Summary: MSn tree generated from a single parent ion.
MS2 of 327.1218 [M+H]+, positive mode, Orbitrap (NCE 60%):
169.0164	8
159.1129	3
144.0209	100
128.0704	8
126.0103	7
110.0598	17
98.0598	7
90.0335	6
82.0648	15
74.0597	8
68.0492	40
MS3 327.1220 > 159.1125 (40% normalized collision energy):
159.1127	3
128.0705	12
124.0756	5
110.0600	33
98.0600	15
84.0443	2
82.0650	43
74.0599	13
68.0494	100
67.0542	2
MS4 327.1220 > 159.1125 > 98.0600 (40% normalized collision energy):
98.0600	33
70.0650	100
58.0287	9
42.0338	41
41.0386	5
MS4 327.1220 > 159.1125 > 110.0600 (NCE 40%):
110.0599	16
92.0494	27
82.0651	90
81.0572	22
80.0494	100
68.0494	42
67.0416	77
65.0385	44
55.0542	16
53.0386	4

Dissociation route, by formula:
C14H20ClN4O3+ -(C7H5ClN2O)-> C7H15N2O2+ -(C2H7NO)-> C5H8NO+
C14H20ClN4O3+ -(C7H5ClN2O)-> C7H15N2O2+ -(CH7NO)-> C6H8NO+
Q: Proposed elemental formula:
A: C14H19ClN4O3
Q: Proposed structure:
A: CNC(=O)CC1CN(C(=O)NCc2ncccc2Cl)CC1O
